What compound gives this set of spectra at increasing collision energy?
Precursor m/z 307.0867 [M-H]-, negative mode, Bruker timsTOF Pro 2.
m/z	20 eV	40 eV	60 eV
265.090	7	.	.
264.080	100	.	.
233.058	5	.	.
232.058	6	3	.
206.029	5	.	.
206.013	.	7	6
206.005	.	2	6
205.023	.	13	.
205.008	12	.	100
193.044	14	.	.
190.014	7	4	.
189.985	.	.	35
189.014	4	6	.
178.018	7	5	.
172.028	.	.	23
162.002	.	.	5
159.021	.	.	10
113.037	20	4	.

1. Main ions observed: 205.008 C9H5N2O2S-; 193.044 C9H9N2OS-; 113.037 C4H5N2O2-
2. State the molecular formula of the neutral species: C13H16N4O3S
3. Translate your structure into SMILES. NC(=O)NC(C)C(=O)Nc1cc2sc(C)nc2cc1OC
